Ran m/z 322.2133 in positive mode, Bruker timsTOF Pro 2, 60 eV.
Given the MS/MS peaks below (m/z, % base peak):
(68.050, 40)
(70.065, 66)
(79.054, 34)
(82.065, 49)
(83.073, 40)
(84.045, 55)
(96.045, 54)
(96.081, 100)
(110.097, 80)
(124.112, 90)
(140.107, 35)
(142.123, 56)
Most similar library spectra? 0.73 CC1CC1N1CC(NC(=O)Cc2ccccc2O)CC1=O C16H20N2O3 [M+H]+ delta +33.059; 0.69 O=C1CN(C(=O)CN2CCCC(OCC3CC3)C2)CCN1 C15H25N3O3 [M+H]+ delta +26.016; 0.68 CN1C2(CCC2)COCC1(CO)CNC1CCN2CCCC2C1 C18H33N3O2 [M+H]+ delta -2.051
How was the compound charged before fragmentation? [M+H]+
What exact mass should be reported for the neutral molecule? 321.2052
Assigned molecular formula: C17H27N3O3
Anyone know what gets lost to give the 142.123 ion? C9H12N2O2
What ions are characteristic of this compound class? 70.065 = pyrrolinium (proline/pyrrolidine immonium)
Groups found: lactam, urea, pyrrolidine
Structural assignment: CC1CC1N1CC(NC(=O)N2CCCC2C2CCCO2)CC1=O
Which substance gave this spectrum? N-[1-(2-methylcyclopropyl)-5-oxopyrrolidin-3-yl]-2-(oxolan-2-yl)pyrrolidine-1-carboxamide
